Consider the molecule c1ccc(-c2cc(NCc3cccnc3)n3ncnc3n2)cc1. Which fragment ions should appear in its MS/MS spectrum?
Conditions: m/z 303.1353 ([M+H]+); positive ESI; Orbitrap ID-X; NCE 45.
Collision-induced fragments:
S (>30%): 92.049 | M (5-30%): 303.136; 211.086; 171.067; 65.038; 93.057 | W (<5%): 219.092; 184.074; 110.060; 210.078
